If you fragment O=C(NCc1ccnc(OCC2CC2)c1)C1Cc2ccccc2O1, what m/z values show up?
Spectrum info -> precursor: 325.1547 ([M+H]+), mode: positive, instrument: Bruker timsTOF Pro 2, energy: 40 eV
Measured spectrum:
strong (>30%): 80.050 91.054 108.045 119.050 125.071 271.109
medium (5-30%): 96.045 103.054 121.064 123.056 135.056 147.046 151.051 165.066 226.087
weak (<5%): 97.076 131.049 137.072 164.059
Ion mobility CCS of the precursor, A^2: 176.9
